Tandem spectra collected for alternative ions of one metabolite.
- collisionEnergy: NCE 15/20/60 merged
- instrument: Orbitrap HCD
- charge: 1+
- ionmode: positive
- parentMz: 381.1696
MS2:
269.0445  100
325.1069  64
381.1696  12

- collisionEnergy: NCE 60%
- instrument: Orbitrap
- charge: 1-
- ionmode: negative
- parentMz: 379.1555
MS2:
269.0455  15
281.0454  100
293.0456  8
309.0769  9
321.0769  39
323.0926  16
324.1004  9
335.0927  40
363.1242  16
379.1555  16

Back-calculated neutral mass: 380.1623 from 381.1696 as [M+H]+; 380.1628 from 379.1555 as [M-H]-.
Q: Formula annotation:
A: C23H24O5
Q: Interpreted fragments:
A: from the [M-H]- precursor, 363.1242 C22H19O5-, 324.1004 C19H16O5-, 323.0926 C19H15O5-, 309.0769 C18H13O5-, 269.0455 C15H9O5-
Q: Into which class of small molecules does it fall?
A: Organoheterocyclic compounds / Benzopyrans
Q: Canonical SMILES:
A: C(Cc1c(O)c(CC=C(C)C)c(O)c2c(=O)c3cccc(O)c3oc12)=C(C)C
Q: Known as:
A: 8-Desoxygartanin
Q: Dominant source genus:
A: Garcinia
